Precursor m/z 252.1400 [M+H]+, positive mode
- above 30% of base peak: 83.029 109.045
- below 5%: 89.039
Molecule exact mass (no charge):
251.1322
Formula:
C14H18FNO2
Assigned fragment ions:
109.045 C7H6F+; 89.039 C7H5+
Are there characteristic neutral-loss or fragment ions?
109.045 = fluorobenzyl
Functional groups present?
carboxylic acid; tertiary amine; benzene ring; piperidine; aryl fluoride
Suggested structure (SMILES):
CC1CCN(Cc2ccccc2F)C(C(=O)O)C1
Give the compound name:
1-[(2-fluorophenyl)methyl]-4-methylpiperidine-2-carboxylic acid
Instrument:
Bruker timsTOF Pro 2
Energy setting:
60 eV
CCS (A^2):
152.9
